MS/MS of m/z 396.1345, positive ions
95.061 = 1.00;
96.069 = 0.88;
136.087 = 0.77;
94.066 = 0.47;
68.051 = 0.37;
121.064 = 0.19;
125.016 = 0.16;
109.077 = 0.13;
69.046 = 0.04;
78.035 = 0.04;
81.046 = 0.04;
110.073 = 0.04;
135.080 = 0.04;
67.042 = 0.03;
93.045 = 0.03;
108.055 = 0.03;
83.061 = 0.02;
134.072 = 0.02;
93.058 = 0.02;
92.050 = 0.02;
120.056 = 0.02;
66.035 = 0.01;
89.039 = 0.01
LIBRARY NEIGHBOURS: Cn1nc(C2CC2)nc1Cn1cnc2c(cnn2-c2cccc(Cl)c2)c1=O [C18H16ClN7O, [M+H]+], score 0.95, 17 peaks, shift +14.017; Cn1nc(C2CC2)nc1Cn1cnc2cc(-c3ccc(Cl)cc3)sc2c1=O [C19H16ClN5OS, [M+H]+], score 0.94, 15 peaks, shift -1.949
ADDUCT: [M+H]+
FORMULA: C19H18ClN7O
FRAGMENTS: 136.087 C7H10N3+, 125.016 C7H6Cl+, 110.073 C5H8N3+, 81.046 C4H5N2+
GROUPS: benzene ring, pyrazole, pyrimidine, aryl chloride
SMILES: Cn1nc(C2CC2)nc1Cn1cnc2c(cnn2Cc2ccc(Cl)cc2)c1=O
INSTRUMENT: Bruker timsTOF Pro 2
COLLISION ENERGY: 60 eV
CCS: 201.4
